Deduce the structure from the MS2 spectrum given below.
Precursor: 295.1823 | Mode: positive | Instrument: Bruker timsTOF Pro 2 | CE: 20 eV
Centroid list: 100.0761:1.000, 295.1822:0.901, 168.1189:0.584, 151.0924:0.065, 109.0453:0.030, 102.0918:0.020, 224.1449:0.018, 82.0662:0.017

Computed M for [M+H]+: 295.1823 - 1.0073 = 294.1750
10 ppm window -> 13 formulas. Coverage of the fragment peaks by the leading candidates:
C13H24F2N2O3 -1.6 ppm, 59%
C16H23FN2O2 +2.3 ppm, 98%
C19H22N2O +6.2 ppm, 60%
C9H20F2N8O +7.5 ppm, 97%
C11H26N4O3S +8.4 ppm, 60%
We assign C16H23FN2O2, which fits the MS/MS peaks best (+2.3 ppm; RDBE = 6).
Subformula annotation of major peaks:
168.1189 C10H15FN+, loss of C6H9NO2
151.0924 C10H12F+, loss of C6H12N2O2
109.0453 C7H6F+, loss of C9H18N2O2; fluorobenzyl
100.0761 C5H10NO+, loss of C11H14FNO
Fragment-to-structure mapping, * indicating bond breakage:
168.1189 *NCC(C)(C)c1ccccc1F
151.0924 *CC(C)(C)c1ccccc1F
100.0761 *C1NCCOC1C
Pretty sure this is CC1OCCNC1C(=O)NCC(C)(C)c1ccccc1F - formula checks out as C16H23FN2O2.
